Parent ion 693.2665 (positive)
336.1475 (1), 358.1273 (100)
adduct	[2M+Na]+
neutral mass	335.1382
formula	C18H17N5O2
rdbe	13
instrument	Bruker timsTOF Pro 2
collision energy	20/40/60 eV combined
ccs	264.1
